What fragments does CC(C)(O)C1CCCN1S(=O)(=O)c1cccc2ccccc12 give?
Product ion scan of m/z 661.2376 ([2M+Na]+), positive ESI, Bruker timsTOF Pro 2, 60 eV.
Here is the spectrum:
medium (5-30%)	302.121 [C17H20NO2S+]
strong (>30%)	342.115 [C17H21NNaO3S+]
